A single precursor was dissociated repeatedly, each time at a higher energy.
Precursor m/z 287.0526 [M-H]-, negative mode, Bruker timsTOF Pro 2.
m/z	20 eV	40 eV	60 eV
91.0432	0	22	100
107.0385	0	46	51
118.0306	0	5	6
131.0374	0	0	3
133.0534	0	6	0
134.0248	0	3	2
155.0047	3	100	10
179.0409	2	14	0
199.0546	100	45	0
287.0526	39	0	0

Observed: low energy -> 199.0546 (C8H11N2O2S-) base peak; high energy -> 91.0432 (C6H5N-) base peak.
- What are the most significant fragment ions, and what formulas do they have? 199.0546 C8H11N2O2S-; 179.0409 C9H9NOS-; 155.0047 C6H5NO2S-; 91.0432 C6H5N-
- Anyone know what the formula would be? C11H16N2O3S2
- SMILES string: CSCC(=O)Nc1ccc(S(=O)(=O)N(C)C)cc1
